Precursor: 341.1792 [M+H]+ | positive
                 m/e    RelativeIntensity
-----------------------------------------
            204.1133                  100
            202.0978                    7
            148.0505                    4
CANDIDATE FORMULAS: C11H20N10O3 (-0.2 ppm), C14H27F2N2O3P (-2.4 ppm), C16H22F2N4O2 (+2.5 ppm), C18H28O4S (+3.2 ppm), C14H28O9 (-4.1 ppm); 21 CHNOPSFCl formulas within 5 ppm
FORMULA: C16H22F2N4O2
PRECURSOR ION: C16H23F2N4O2+
FRAGMENTS: 204.1133 C11H14N3O+, 202.0978 C11H12N3O+, 148.0505 C7H6N3O+
SMILES: O=C(Nc1ccc(N2CCCCC2)nc1)N1CCOCC(F)(F)C1
INSTRUMENT: Orbitrap ID-X
COLLISION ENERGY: NCE 45%
